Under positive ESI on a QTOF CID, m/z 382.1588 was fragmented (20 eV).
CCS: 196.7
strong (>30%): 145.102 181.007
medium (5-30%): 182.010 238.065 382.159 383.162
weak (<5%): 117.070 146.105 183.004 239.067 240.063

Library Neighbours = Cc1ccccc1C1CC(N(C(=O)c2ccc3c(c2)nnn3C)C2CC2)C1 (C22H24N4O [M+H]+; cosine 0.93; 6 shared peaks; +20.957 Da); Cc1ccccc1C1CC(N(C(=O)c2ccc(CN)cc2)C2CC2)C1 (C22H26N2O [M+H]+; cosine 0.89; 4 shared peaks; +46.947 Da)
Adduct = [M+H]+
Formula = C21H23N3O2S
Groups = amide; thioether; benzene ring; pyrimidine
Smiles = c1ccc(C)c(C2CC(N(C(=O)c3cnc4n(c3=O)CCS4)C3CC3)C2)c1
Name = N-cyclopropyl-N-[3-(2-methylphenyl)cyclobutyl]-5-oxo-2H,3H,5H-[1,3]thiazolo[3,2-a]pyrimidine-6-carboxamide
